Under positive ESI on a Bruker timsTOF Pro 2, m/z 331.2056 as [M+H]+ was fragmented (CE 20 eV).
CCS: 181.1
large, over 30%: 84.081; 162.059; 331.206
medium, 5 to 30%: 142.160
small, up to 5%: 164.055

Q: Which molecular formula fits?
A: C16H30N2O3S
Q: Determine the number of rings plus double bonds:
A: 3
Q: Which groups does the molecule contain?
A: amide, sulfonamide, piperidine, long alkyl chain
Q: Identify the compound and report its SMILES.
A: N(CC1CCCCCCC1)C(=O)C1CCCCN1S(C)(=O)=O
